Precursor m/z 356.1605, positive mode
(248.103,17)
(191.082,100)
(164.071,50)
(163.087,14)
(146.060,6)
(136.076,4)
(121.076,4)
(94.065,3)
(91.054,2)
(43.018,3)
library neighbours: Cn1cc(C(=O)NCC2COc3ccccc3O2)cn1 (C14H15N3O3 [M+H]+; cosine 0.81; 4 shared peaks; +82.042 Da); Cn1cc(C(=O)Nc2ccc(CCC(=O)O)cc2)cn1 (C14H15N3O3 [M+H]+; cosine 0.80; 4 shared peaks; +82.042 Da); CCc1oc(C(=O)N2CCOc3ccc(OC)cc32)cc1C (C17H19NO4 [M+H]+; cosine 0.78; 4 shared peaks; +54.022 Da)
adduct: [M+H]+
formula: C19H21N3O4
fragments: 248.103 C12H14N3O3+, 191.082 C10H11N2O2+, 163.087 C9H11N2O+
smiles: COc1ccc(C2=C(C(C)=O)C(C)Nc3c2c(=O)n(C)c(=O)n3C)cc1
instrument: Orbitrap ID-X
collision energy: 60% (normalized)
